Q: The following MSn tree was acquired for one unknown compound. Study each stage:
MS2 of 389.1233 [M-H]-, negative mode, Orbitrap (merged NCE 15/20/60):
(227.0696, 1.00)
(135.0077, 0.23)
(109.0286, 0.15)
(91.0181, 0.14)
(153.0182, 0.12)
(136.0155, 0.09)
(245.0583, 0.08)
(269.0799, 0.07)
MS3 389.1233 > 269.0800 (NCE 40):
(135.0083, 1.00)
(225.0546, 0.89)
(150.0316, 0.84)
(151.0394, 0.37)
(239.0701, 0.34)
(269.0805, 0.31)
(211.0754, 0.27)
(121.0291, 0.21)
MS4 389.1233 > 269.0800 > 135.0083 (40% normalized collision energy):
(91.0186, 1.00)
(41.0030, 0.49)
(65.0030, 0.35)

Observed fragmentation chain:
C20H21O8- -(C4H8O4)-> C16H13O4- -(C9H10O)-> C7H3O3-
Question: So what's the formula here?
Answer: C20H22O8
Question: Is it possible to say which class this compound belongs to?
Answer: Stilbenes
Question: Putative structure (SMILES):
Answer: O=C(Cc1ccccc1)c1ccc(OC2OC(CO)C(O)C(O)C2O)cc1O
